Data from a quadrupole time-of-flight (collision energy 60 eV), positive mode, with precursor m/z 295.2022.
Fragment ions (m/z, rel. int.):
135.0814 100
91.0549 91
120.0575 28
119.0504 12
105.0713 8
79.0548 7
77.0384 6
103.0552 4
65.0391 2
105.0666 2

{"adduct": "[M+H]+", "formula": "C16H26N2O3", "smiles": "COc1ccc(CNC(=O)NC(CO)CC(C)C)cc1C"}
